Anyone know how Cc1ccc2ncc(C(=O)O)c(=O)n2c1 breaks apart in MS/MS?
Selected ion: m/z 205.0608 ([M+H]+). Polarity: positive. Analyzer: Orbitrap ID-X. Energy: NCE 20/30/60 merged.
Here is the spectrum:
[110.0597,1.00]
[205.0606,0.75] <C10H9N2O3+>
[187.0501,0.28] <C10H7N2O2+>
[161.0708,0.28] <C9H9N2O+>
[137.0709,0.24]
[65.0382,0.21]
[119.0603,0.18] <C7H7N2+>
[92.0491,0.18]
